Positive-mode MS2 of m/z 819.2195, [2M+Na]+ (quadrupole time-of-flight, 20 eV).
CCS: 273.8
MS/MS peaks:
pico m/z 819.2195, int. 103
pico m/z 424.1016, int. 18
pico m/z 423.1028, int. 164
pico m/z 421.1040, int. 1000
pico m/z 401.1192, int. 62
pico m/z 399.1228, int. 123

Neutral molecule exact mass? 398.1146. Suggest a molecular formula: C20H19ClN4O3.
